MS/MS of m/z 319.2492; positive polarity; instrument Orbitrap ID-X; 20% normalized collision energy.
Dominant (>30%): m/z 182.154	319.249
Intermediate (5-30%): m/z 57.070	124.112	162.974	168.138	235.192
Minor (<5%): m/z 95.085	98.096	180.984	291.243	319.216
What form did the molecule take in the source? [M+H]+
Neutral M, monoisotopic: 318.2420
What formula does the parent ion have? C18H31N4O+
The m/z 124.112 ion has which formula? C8H14N+
Diagnostic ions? 57.070 = butyl cation
Chemical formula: C18H30N4O
Q: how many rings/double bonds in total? 6
Which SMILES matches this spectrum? CC(C)(C)C(=O)N1CCCC(Cn2cc(C3CCCC3)nn2)C1
